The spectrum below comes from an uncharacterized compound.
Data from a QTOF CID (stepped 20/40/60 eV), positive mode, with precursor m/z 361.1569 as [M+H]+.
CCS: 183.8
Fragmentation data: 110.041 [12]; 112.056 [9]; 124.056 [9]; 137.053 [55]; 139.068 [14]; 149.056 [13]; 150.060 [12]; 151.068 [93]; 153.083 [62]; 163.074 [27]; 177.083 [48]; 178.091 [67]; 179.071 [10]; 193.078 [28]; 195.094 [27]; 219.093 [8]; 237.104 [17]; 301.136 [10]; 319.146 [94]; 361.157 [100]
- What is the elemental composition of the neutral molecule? C19H21FN2O4
- Which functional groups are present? lactam, alcohol, methoxy, aniline nitrogen, benzene ring, aryl fluoride
- Assigned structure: O(CC(O)CN1CCC(=O)Nc2cc(F)ccc21)c1ccc(OC)cc1
